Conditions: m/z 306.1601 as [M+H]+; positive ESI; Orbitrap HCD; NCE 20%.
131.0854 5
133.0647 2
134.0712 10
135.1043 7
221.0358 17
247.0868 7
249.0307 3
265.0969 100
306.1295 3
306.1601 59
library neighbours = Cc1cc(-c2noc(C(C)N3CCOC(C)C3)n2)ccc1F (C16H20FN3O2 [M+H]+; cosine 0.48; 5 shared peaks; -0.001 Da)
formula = C19H19N3O
fragments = 247.0868 C16H11N2O+; 134.0712 C7H8N3+
groups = amide; benzene ring; pyrazole
smiles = CCN(C)C(=O)c1cc(-c2ccccc2)n(-c2ccccc2)n1
